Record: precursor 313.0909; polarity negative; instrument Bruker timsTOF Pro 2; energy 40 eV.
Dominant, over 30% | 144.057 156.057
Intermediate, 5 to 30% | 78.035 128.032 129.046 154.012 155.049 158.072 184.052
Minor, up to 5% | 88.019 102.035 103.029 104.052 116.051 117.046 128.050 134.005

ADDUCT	[M-H]-
FORMULA	C16H12F2N4O
SMILES	c1cc(-c2ccncc2)n(CC(=O)Nc2ccc(F)c(F)c2)n1
NAME	N-(3,4-difluorophenyl)-2-[5-(pyridin-4-yl)-1H-pyrazol-1-yl]acetamide
